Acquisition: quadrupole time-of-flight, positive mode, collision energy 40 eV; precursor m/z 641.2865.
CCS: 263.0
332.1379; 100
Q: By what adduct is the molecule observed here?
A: [2M+Na]+
Q: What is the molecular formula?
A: C18H19N3O2
Q: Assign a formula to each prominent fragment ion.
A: 332.1379 C18H19N3NaO2+
